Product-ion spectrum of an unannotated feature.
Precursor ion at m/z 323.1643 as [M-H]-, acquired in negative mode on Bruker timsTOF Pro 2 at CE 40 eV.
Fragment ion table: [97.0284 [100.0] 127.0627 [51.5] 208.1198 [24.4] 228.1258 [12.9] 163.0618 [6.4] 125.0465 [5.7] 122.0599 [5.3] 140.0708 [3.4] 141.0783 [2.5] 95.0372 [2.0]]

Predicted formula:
C14H21FN6O2
Structure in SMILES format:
Cc1cc(CN2CC(F)CC2CN(C)Cc2nc(=O)[nH][nH]2)on1
